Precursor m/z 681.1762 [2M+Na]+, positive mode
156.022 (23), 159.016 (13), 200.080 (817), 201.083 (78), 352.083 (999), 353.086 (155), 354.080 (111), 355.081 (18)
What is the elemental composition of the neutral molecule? C17H16ClN3O2
Structure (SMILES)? N#CCCCOc1cccnc1NC(=O)Cc1ccccc1Cl
Instrument: Bruker timsTOF Pro 2
Collision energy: 60 eV
CCS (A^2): 255.8
